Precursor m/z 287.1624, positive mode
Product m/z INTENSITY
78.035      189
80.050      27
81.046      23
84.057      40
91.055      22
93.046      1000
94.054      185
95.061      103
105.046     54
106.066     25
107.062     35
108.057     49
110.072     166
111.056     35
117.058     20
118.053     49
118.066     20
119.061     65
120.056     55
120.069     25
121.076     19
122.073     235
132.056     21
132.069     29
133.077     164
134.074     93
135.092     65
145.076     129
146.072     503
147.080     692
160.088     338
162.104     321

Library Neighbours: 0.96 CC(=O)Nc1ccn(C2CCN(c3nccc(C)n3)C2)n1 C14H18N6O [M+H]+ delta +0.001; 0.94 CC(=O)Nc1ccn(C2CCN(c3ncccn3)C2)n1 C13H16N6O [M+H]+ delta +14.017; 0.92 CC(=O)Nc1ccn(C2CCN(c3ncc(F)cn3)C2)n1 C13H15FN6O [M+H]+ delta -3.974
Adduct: [M+H]+
Neutral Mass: 286.1542
Candidate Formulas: C14H18N6O (+3.2 ppm), C19H20F2 (+6.3 ppm), C11H22N6OS (-8.6 ppm); 19 CHNOPSFCl formulas within 10 ppm
Formula: C14H18N6O
Groups: amide, pyrrolidine, pyrazole, pyrimidine
Smiles: CC(=O)Nc1ccn(C2CCN(c3ncc(C)cn3)C2)n1
Instrument: Bruker timsTOF Pro 2
Collision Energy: 60 eV
Ccs: 161.2
